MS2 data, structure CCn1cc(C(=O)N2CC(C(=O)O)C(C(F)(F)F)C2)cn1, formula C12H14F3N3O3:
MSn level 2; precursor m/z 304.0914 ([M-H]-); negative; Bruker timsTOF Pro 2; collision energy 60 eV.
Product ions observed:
64.0070	42	C3N2-
65.0146	12	C3HN2-
92.0262	34
93.0104	6
93.0468	100
95.0623	7
105.0455	4	C6H5N2-
108.0343	8
113.0051	4
121.0271	4	C5H4F3-
122.0268	4
122.0362	9	C5H4N3O-
144.0566	6	C8H6N3-
145.0406	7	C8H5N2O-
150.0668	7	C7H8N3O-
185.0569	9
